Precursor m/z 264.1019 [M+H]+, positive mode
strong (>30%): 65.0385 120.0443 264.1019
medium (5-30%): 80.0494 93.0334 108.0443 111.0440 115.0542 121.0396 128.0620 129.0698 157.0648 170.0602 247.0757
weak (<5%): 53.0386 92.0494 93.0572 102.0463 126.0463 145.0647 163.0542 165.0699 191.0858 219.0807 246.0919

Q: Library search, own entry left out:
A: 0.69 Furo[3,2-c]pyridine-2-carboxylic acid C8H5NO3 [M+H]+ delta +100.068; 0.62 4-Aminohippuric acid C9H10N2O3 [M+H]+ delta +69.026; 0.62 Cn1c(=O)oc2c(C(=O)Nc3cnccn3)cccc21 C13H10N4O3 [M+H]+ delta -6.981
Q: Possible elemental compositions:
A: C17H13NO2 (0.0 ppm), C9H15ClFN5O (-1.1 ppm), C10H13N7S (-2.6 ppm); 12 CHNOPSFCl formulas within 5 ppm
Q: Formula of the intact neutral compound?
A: C17H13NO2
Q: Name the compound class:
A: Naphthols and derivatives
Q: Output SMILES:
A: Oc1ccccc1N=Cc1c(O)ccc2ccccc12
Q: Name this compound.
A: HAMNO
Q: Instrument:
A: Orbitrap ID-X, MSn scans merged into one pseudo-MS2
Q: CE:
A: stepped or merged NCE 20/40/45/60
